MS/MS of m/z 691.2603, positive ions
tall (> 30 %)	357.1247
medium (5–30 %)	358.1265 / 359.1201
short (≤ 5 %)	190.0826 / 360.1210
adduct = [2M+Na]+
neutral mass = 334.1351
formula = C17H22N2O3S
instrument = Bruker timsTOF Pro 2
collision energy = 20/40/60 eV combined
ccs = 259.1
